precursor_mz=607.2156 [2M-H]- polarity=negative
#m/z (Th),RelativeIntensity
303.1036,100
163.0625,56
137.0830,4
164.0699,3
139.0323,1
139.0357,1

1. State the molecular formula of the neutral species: C13H16N6OS
2. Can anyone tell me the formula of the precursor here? C26H31N12O2S2-
3. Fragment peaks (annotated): 303.1036 C13H15N6OS-, 163.0625 C7H7N4O-, 137.0830 C6H9N4-
4. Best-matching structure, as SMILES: O=C(NCc1nc(C2CC2)n[nH]1)Nc1nc2c(s1)CCC2
5. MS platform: Bruker timsTOF Pro 2
6. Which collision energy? 20 eV
7. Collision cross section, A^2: 258.6
